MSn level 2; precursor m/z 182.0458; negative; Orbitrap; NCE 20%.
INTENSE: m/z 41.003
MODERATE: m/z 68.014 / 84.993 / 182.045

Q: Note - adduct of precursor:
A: [M-H]-
Q: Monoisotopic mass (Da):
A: 183.0532
Q: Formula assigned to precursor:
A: C8H8NO4-
Q: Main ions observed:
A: 68.014 C3H2NO-, 41.003 C2HO-
Q: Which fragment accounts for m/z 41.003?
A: C2HO-
Q: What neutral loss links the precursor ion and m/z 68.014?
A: C5H6O3
Q: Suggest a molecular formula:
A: C8H9NO4
Q: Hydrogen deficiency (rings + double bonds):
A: 5
Q: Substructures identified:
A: carboxylic acid
Q: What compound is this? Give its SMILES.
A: CC1(c2nocc2C(=O)O)COC1
